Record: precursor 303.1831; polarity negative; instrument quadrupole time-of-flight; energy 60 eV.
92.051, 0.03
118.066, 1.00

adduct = [M-H]-
formula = C16H24N4O2
rdbe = 7
smiles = CC(NC(=O)NC1CCCCC1)c1ccc(NC(N)=O)cc1
